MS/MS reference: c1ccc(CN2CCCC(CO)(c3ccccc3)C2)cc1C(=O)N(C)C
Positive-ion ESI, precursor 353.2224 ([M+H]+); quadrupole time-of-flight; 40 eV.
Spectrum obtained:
Major (>30%): m/z 119.0501 [C8H7O+]
Moderate (5-30%): m/z 91.0549 [C7H7+] 162.0920 [C10H12NO+]
Minor (<5%): m/z 160.1123 [C11H14N+] 172.1131 [C12H14N+] 190.1233 [C12H16NO+] 335.2116 [C22H27N2O+] 353.2222 [C22H29N2O2+]
CCS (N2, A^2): 186.9
